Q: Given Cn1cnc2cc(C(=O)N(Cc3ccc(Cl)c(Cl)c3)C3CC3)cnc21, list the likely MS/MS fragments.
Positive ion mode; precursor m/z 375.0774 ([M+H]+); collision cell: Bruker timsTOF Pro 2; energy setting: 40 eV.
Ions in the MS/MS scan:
133.064 (100)
201.078 (53)
161.095 (29)
147.080 (21)
375.078 (15)
160.086 (13)
188.082 (11)
158.977 (11)
215.093 (7)
162.067 (6)
160.052 (6)
187.062 (4)
174.103 (4)
347.047 (4)
132.056 (4)
146.071 (3)
172.087 (2)
188.068 (2)
174.067 (2)
CCS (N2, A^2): 186.7
